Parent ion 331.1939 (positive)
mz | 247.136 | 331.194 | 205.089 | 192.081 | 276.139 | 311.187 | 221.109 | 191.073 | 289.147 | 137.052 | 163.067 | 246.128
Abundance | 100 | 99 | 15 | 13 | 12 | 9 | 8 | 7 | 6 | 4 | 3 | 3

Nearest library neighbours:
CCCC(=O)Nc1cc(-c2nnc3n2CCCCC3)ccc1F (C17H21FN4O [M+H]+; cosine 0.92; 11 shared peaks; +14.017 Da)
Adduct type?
[M+H]+
Which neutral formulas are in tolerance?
C15H24F2N4O2 (-0.3 ppm), C20H27ClN2 (+1.1 ppm), C18H23FN4O (+3.1 ppm), C18H26N4S (-3.6 ppm), C12H28ClFN4O3 (+9.8 ppm); 28 CHNOPSFCl formulas within 10 ppm
Composition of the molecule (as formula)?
C18H23FN4O
Which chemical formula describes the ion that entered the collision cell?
C18H24FN4O+
NEUTRAL_LOSSES:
FH (hydrogen fluoride) to 311.187
What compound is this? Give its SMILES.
n1nc(-c2ccc(F)c(NC(=O)CC(C)C)c2)n2c1CCCCC2
Instrument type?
Bruker timsTOF Pro 2
Collision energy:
40 eV
CCS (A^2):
184.6
